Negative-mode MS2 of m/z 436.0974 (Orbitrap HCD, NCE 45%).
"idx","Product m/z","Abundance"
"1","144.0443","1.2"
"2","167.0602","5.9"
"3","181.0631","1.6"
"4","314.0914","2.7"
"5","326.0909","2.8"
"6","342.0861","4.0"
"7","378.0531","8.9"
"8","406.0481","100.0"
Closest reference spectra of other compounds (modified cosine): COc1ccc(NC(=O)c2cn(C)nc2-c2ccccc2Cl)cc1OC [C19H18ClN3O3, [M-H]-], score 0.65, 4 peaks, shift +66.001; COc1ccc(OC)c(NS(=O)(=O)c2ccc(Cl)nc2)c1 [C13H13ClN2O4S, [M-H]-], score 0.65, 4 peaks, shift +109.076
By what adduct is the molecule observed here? [M-H]-
Theoretical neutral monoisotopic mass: 437.1045
MolecularFormula: C22H19N3O5S
Best-matching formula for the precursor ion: C22H18N3O5S-
Give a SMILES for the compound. COc1cc(NC2=NS(=O)(=O)c3ccccc32)c(OC)cc1NC(=O)c1ccccc1
